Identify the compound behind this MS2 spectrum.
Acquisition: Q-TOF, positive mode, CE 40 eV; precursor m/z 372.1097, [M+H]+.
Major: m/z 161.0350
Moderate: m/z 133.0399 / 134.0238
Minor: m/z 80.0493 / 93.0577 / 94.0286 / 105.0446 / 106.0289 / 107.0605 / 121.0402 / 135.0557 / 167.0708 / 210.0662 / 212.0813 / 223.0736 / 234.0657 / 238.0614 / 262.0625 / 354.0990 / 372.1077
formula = C20H13N5O3
smiles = N#Cc1cc(Oc2ccc(NC(=O)c3cn[nH]c3-c3ccco3)cc2)ccn1
